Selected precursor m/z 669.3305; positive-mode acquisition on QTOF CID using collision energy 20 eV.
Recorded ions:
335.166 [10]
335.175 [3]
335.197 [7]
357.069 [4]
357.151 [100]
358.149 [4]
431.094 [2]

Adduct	[2M+H]+
Formula	C17H20F2N4O
